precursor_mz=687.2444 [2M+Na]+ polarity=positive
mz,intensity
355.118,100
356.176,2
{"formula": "C19H16N4O2", "fragments": "355.118 C19H16N4NaO2+", "instrument": "Bruker timsTOF Pro 2", "collision_energy": "20 eV", "ccs": "247.8"}
